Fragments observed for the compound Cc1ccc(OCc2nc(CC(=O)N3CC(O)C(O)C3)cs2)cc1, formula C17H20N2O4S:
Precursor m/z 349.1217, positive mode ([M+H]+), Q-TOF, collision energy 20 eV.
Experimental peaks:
102.0554  5; 104.0710  4; 140.0174  7; 241.0650  38; 242.0725  73; 349.1224  100
